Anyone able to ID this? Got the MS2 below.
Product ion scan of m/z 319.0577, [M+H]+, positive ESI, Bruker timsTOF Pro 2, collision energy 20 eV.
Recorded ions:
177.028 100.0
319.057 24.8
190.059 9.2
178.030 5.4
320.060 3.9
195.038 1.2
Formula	C12H10ClF3N4O
Rdbe	8
Smiles	CN(C(=O)c1cc(C(F)(F)F)n(C)n1)c1ccc(Cl)cn1
